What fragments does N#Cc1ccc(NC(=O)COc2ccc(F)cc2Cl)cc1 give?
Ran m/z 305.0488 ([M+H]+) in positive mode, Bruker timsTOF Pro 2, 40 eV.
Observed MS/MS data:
159.0553 : 59
159.0010 : 24
156.9969 : 3
131.0610 : 50
131.0064 : 19
128.9912 : 22
117.0577 : 100
116.0496 : 15
111.0005 : 5
104.0501 : 9
95.0295 : 24
90.0471 : 17
89.0387 : 5
